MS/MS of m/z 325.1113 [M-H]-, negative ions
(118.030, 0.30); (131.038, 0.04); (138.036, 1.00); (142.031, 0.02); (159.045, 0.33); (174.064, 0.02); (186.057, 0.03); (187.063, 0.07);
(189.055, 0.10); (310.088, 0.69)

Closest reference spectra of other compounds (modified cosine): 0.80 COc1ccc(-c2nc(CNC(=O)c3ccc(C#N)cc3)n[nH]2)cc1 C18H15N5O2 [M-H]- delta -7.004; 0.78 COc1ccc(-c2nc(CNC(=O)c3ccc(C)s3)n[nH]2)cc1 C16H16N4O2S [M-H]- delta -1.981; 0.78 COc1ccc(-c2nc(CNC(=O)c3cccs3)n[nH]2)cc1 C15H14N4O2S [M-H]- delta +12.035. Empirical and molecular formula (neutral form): C17H15FN4O2. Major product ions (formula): 310.088 C16H11FN4O2-, 187.063 C9H7N4O-, 138.036 C7H5FNO-, 118.030 C7H4NO-. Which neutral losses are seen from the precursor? CH3 (a methyl radical) to 310.088. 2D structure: COc1ccc(-c2nc(CNC(=O)c3cccc(F)c3)n[nH]2)cc1. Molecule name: 3-fluoro-N-{[5-(4-methoxyphenyl)-1H-1,2,4-triazol-3-yl]methyl}benzamide. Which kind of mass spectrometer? Bruker timsTOF Pro 2. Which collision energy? 40 eV. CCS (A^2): 193.3.
